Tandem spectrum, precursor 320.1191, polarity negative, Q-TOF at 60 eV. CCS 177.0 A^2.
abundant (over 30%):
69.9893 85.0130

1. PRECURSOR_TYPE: [M-H]-
2. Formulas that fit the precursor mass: C14H19N5O2S (+1.3 ppm), C12H21FN3O4P (+3.1 ppm), C13H24ClN3O2S (-4.4 ppm), C11H21Cl2N7 (+8.8 ppm); 45 CHNOPSFCl formulas within 10 ppm
3. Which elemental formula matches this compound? C14H19N5O2S
4. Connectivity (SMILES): CCc1nnsc1C(=O)NC1CCOC1c1cnn(C)c1C
